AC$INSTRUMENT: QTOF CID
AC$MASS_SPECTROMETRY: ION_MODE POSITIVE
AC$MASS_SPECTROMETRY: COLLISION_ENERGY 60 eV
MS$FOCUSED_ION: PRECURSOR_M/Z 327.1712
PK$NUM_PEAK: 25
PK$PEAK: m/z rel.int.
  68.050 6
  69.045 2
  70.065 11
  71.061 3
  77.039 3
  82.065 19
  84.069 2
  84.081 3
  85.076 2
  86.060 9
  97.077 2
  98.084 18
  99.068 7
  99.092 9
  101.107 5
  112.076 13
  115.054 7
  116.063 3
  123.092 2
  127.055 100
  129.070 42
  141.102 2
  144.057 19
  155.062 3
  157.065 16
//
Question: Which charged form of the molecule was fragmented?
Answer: [M+H]+
Question: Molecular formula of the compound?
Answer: C19H22N2O3
Question: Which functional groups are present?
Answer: amide, benzene ring
Question: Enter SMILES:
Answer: N1(C(=O)COc2ccc3ccccc3c2)CCCN(C(C)=O)CC1
